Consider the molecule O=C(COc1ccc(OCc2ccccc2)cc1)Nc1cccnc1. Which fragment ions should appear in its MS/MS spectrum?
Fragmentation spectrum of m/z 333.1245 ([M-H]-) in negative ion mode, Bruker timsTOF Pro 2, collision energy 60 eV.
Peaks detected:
93.0462:2 [C5H5N2-]
108.0220:100 [C6H4O2-]
121.0301:8 [C7H5O2-]
133.0412:33 [C7H5N2O-]
Collision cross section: 187.8
